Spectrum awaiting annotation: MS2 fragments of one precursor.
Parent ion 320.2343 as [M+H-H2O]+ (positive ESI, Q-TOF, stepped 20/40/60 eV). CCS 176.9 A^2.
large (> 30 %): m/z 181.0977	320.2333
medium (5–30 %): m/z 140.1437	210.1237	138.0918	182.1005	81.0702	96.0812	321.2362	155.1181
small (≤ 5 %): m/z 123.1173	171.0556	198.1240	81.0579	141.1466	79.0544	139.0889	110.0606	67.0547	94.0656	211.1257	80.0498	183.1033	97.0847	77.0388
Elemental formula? C18H31N3O3
Write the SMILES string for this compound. Cc1noc(C)c1C(C)CNC(=O)NCC(C)(O)C1CCCCC1
